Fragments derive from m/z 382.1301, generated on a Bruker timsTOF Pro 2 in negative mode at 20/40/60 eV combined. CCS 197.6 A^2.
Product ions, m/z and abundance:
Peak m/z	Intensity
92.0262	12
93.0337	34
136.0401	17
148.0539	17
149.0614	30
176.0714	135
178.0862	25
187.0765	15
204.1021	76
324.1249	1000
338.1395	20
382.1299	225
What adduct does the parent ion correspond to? [M-H]-. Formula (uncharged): C21H21NO6. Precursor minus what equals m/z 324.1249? C2H2O2. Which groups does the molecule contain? carboxylic acid, amide, benzene ring, pyrrolidine. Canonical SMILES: O=C(O)COc1ccc(C(=O)N2CCCC2c2cccc3c2OCCO3)cc1.
